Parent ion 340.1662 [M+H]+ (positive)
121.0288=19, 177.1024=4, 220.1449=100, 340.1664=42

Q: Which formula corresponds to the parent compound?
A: C19H21N3O3
Q: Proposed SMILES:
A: CCc1ccnc(C(=O)N2CCN(C(=O)c3ccc(O)cc3)CC2)c1
Q: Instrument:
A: Bruker timsTOF Pro 2
Q: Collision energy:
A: 20 eV
Q: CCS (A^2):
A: 181.1
